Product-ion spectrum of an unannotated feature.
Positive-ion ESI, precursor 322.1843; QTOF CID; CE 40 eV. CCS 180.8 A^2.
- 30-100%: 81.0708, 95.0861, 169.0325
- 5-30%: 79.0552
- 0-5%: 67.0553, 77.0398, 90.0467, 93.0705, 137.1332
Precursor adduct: [M+H]+. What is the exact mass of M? 321.1763. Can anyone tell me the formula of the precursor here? C18H28NO2S+. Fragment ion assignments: 169.0325 C8H9O2S+; 95.0861 C7H11+; 81.0708 C6H9+. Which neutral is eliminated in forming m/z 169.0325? C10H19N. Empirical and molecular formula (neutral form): C18H27NO2S. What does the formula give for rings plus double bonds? 6. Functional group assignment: secondary amine, benzene ring. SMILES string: CS(=O)(=O)c1cccc(CNC2CCCC23CCCCC3)c1.
